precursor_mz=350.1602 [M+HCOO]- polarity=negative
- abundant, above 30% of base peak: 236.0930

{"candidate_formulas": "C12H23F4NO3 (+1.9 ppm), C17H23NO4 (-2.3 ppm), C13H19N7O2 (+6.5 ppm); 18 CHNOPSFCl formulas within 10 ppm", "formula": "C17H23NO4", "precursor_ion": "C18H24NO6-", "fragments": "236.0930 C12H14NO4-", "groups": "amide; alcohol; benzene ring; prenyl", "smiles": "CC(C)=CCOc1cccc(C(=O)NCC2(O)CCOC2)c1", "instrument": "Bruker timsTOF Pro 2", "collision_energy": "20 eV", "ccs": "186.2"}
